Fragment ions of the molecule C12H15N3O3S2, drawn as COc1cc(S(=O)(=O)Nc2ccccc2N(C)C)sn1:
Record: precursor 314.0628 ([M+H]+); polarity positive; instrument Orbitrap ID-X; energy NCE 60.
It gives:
mz:121.0757 ab:100
mz:136.0993 ab:30
mz:94.0649 ab:22
mz:107.0726 ab:13
mz:106.0648 ab:13
mz:135.0914 ab:9
mz:118.0648 ab:6
mz:104.0492 ab:2
